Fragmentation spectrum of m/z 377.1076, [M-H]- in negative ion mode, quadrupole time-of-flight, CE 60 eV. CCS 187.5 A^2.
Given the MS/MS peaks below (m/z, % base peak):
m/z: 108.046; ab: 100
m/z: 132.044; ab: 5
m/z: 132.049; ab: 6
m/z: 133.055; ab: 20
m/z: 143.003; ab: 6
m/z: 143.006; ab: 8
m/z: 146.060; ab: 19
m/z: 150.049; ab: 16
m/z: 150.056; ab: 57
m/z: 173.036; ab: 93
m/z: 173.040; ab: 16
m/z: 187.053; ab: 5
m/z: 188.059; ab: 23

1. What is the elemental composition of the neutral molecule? C19H20ClFN2O3
2. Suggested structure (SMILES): Cn1cc(C(=O)NC2(Cc3ccc(F)cc3Cl)CCOCC2)ccc1=O
